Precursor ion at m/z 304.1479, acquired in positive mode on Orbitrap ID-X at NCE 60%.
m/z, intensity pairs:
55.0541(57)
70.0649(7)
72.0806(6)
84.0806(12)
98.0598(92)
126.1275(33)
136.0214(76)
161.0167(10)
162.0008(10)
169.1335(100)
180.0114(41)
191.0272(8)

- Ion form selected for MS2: [M+H]+
- Elemental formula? C16H21N3OS
- Deduced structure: O=C(NCCCCN1CCCC1)c1nc2ccccc2s1
